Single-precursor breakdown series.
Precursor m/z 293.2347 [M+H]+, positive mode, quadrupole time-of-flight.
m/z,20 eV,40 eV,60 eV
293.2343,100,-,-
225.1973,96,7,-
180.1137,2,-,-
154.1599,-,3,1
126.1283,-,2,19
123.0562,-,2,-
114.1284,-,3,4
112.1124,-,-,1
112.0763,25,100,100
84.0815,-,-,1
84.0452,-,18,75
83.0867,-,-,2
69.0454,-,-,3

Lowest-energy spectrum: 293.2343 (C16H29N4O+) on top. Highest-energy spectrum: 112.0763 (C6H10NO+) on top.
What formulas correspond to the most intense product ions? 225.1973 C13H25N2O+; 126.1283 C8H16N+; 112.0763 C6H10NO+; 84.0452 C4H6NO+. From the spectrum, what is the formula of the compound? C16H28N4O. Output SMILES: C1(C)CC(C)CN(CCCNC(=O)CCn2cccn2)C1.
